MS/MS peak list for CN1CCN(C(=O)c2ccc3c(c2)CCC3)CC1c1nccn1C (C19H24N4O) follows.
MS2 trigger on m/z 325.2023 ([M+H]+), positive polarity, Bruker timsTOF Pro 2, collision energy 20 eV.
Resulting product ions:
243.1500 100 C15H19N2O+
325.2032 90 C19H25N4O+
83.0608 40 C4H7N2+
105.0704 16 C8H9+
145.0657 14 C10H9O+
223.1564 2
Collision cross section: 180.4
